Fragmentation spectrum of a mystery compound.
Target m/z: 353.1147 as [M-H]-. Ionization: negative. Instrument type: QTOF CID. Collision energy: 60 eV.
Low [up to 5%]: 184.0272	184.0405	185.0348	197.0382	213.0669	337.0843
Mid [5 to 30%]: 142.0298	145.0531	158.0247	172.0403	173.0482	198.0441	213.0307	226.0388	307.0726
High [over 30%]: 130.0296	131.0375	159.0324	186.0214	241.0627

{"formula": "C19H18N2O5", "smiles": "COc1ccc2c(O)c(C(=O)N3CCOC(c4ccco4)C3)cnc2c1"}
